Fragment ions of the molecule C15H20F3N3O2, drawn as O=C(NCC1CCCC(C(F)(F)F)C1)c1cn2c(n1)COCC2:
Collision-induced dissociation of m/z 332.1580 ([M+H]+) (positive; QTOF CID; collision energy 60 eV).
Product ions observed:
79.029 / 9.5; 107.025 / 69.0; 125.035 / 2.2; 150.068 / 2.0; 151.051 / 100.0
Collision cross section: 182.4
